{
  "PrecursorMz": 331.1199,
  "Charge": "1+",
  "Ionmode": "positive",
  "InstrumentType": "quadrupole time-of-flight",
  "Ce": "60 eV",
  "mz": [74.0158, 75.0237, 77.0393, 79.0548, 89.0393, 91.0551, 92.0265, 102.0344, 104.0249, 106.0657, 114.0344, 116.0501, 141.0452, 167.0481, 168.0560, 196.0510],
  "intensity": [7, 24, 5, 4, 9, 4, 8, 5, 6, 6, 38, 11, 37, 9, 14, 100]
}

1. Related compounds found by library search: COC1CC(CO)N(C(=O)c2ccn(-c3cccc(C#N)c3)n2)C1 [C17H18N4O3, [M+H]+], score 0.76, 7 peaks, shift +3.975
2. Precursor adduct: [M+H]+
3. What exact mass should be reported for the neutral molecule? 330.1117
4. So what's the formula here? C19H14N4O2
5. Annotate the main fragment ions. 196.0510 C11H6N3O+, 141.0452 C9H5N2+, 114.0344 C8H4N+
6. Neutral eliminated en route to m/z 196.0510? C8H9NO
7. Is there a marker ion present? 77.0393 = phenyl
8. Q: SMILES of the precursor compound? c1nc(C#N)cnc1Oc1cccc(C(=O)Nc2ccc(C)cc2)c1
9. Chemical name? 3-[(5-cyanopyrazin-2-yl)oxy]-N-(4-methylphenyl)benzamide
